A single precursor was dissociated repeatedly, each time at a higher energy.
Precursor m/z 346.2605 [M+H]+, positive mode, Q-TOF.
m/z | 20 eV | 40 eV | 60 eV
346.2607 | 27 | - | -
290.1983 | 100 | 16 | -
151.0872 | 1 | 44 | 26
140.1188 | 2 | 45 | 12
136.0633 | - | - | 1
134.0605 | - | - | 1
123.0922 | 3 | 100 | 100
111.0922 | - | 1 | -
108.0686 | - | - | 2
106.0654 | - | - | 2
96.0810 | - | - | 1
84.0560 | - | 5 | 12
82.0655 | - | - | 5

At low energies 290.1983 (C15H24N5O+) dominates the spectrum; 123.0922 (C7H11N2+) does so at high energies.
formula	C19H31N5O
smiles	C(=O)(Cc1c(C)nn(C)c1C)Nc1cc(C(C)(C)C)nn1C(C)(C)C
